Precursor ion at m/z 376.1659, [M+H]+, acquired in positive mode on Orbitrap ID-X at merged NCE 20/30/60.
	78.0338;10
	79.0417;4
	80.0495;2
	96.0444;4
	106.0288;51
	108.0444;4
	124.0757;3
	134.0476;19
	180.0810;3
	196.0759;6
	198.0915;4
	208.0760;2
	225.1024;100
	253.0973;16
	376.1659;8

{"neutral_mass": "375.1583", "formula": "C22H21N3O3", "groups": "amide, methoxy, benzene ring, pyridine", "smiles": "COc1ccc(NC(=O)C(Cc2ccccc2)NC(=O)c2cccnc2)cc1"}
